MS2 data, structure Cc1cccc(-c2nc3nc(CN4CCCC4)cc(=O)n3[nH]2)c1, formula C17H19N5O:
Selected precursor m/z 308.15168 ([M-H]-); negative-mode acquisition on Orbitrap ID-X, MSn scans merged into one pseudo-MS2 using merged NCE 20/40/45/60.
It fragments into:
≤ 5 %:
155.06081, 210.09005 [C12H10N4-], 65.01414
5–30 %:
199.06162 [C10H7N4O-], 183.06674 [C10H7N4-], 196.07448 [C11H8N4-], 280.11897 [C15H14N5O-], 197.08237 [C11H9N4-], 239.09263 [C13H11N4O-]
> 30 %:
238.08484 [C13H10N4O-], 308.15005 [C17H18N5O-]
